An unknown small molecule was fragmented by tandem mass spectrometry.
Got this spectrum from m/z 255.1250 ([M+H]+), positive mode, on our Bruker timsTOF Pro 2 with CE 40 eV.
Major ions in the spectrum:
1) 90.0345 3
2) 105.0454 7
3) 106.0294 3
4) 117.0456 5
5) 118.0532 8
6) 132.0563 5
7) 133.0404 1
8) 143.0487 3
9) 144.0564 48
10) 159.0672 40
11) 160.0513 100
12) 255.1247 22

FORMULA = C14H14N4O
GROUPS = benzene ring, imidazole
SMILES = c1nc2cc(-c3noc(C4CCCC4)n3)ccc2[nH]1
